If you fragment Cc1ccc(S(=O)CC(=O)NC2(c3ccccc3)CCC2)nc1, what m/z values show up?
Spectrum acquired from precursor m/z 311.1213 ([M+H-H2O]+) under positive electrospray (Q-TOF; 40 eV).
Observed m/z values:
'130.0657': 100
'158.0967': 88
'186.0918': 36
'159.0684': 33
'126.0373': 25
'118.0781': 20
'131.0861': 20
'158.0597': 19
'105.0699': 16
'129.0710': 14
'125.0302': 13
'143.0733': 13
'141.0723': 11
'142.0785': 8
'117.0712': 5
'283.0889': 5
Collision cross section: 169.2
